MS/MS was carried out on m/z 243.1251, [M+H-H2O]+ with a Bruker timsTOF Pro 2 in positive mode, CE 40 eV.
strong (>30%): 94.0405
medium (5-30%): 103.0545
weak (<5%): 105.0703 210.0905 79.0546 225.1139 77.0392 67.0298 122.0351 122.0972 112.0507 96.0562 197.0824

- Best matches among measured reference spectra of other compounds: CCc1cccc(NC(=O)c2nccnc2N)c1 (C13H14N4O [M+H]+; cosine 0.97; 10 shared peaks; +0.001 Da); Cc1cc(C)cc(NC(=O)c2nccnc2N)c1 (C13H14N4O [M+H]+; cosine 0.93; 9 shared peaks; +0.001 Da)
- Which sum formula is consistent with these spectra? C13H16N4O2
- What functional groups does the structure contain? amide, methoxy, benzene ring
- 2D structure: CCn1nncc1C(=O)NCc1ccc(OC)cc1
